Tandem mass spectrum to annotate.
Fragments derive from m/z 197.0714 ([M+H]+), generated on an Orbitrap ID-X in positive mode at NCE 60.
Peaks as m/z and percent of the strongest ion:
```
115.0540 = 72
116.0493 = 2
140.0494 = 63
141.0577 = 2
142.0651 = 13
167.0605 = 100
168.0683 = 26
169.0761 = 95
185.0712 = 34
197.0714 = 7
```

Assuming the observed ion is [M+H]+, M is 197.0714 - 1.0073 = 196.0641 Da.
Formula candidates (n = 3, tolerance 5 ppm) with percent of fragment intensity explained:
C4H10ClFN6 +0.9 ppm, 26%
C12H8N2O +2.3 ppm, 100%
C9H9FN2O2 -3.5 ppm, 18%
m/z 167.0605 fits C12H8N2O (as C11H7N2+) and rules out C4H10ClFN6.
Preferred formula C12H8N2O -- +2.3 ppm, RDBE 10, strongest fragment support.
Which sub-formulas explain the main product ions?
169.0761 C11H9N2+, loss of carbon monoxide (CO)
168.0683 C11H8N2+, loss of CHO
167.0605 C11H7N2+, loss of formaldehyde (CH2O)
Pieces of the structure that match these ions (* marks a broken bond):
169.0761 *c1nccc2c1[nH]c1ccccc12
168.0683 *c1nccc2c1[nH]c1ccccc12
167.0605 *c1nccc2c1[nH]c1ccccc12
Where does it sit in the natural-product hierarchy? Alkaloids; Tryptophan alkaloids
These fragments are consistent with 9H-pyrido[3,4-b]indole-1-carbaldehyde, C12H8N2O (O=Cc1nccc2c1[nH]c1ccccc12).
